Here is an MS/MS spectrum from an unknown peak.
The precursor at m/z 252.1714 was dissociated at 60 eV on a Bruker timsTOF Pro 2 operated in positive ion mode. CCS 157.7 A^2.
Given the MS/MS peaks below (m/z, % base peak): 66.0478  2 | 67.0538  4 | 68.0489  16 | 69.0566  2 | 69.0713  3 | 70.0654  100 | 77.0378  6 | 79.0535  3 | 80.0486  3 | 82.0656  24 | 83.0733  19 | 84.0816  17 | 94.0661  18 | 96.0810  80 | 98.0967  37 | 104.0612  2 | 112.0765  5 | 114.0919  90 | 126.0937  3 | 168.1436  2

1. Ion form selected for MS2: [M+H]+
2. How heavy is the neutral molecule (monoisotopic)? 251.1634
3. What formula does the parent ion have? C13H22N3O2+
4. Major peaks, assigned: 114.0919 C6H12NO+, 98.0967 C6H12N+, 96.0810 C6H10N+, 94.0661 C6H8N+, 84.0816 C5H10N+, 83.0733 C5H9N+, 82.0656 C5H8N+, 70.0654 C4H8N+
5. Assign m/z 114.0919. C6H12NO+
6. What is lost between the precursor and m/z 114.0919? C7H10N2O
7. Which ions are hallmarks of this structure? 70.0654 = pyrrolinium (proline/pyrrolidine immonium)
8. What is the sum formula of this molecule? C13H21N3O2
9. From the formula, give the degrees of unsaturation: 5
10. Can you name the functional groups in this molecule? tertiary amine, pyrrolidine
11. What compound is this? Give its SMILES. Cc1nc(C2CCCN2CCOCC2CC2)no1
12. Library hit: 3-{1-[2-(cyclopropylmethoxy)ethyl]pyrrolidin-2-yl}-5-methyl-1,2,4-oxadiazole
